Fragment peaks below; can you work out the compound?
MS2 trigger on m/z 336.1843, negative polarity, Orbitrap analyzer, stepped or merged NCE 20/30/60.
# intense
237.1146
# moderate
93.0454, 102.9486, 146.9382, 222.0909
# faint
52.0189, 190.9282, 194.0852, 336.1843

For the [M-H]- case the neutral comes to 336.1843 + 1.0073 = 337.1916 Da.
A 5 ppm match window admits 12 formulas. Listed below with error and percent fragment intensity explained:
C16H32FNOS2 +1.9 ppm, 81%
C19H23N5O +3.9 ppm, 90%
C15H28FNO6 +4.5 ppm, 81%
Formula C19H23N5O matches the most product ion signal (+3.9 ppm, 11 rings plus double bonds).
Observed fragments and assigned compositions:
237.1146 C14H13N4-, loss of C5H9NO
222.0909 C13H10N4-, loss of C6H12NO
52.0189 C3H2N-, loss of C16H20N4O
For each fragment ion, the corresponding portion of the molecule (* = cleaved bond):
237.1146 *Cc1c(C)nc2nc(-c3ccccc3)nn2c1C
222.0909 *c1c(C)nc2nc(-c3ccccc3)nn2c1C
Output: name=N-BUTYL-2-{5,7-DIMETHYL-2-PHENYL-[1,2,4]TRIAZOLO[1,5-A]PYRIMIDIN-6-YL}ACETAMIDE; formula=C19H23N5O; smiles=n12nc(-c3ccccc3)nc1nc(C)c(CC(=O)NCCCC)c2C
